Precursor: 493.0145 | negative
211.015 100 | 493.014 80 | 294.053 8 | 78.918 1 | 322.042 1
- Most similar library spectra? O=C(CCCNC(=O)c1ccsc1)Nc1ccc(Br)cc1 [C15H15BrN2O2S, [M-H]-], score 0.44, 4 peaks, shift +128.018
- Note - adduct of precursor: [M-H]-
- Elemental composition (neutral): C20H17BrF2N4O2S
- What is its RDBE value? 13
- Structure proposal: CN(CC(=O)Nc1nc(-c2ccc(F)c(F)c2)cs1)CC(=O)Nc1ccccc1Br
- Instrument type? Bruker timsTOF Pro 2
- Collision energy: 20 eV
- CCS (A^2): 198.3
